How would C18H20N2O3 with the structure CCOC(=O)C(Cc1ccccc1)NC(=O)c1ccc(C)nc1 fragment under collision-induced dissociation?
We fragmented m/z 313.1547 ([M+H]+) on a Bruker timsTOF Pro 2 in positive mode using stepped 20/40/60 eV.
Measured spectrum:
78.034(0.02) C5H4N+; 92.049(0.21) C6H6N+; 93.057(0.62) C6H7N+; 120.045(0.32) C7H6NO+; 122.060(0.06) C7H8NO+; 148.064(0.22) C8H8N2O+; 194.097(0.03); 210.092(0.05) C14H12NO+; 212.107(0.08); 222.092(0.03) C15H12NO+; 239.118(0.74) C15H15N2O+; 285.123(0.05) C16H17N2O3+; 313.155(1.00) C18H21N2O3+.
Collision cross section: 180.2
